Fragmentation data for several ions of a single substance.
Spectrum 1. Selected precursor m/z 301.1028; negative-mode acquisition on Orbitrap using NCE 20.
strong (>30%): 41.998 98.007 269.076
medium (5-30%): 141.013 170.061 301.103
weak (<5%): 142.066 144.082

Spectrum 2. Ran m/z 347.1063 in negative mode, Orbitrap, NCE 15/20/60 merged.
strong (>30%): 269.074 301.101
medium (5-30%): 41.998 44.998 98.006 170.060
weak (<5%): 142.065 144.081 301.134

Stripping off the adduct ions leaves 302.1101 from 301.1028 as [M-H]-; 302.1081 from 347.1063 as [M+HCOO]-.
Formula	C16H18N2O2S
Fragments	from the [M-H]- precursor, 269.076 C15H13N2OS-, 170.061 C11H8NO-, 141.013 C5H5N2OS-, 98.007 C4H4NS-, 41.998 CNO-
Smiles	c1ccsc1NC(=O)NCC1(OC)Cc2ccccc2C1
